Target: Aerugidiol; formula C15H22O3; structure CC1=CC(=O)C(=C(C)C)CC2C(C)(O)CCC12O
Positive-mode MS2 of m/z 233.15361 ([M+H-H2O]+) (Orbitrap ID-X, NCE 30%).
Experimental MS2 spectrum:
43.01780 100
91.05408 20
99.08021 23
117.06963 20
131.08521 25
145.10112 43
147.08041 28
159.11687 44
175.11188 79
187.14862 44
233.15469 22
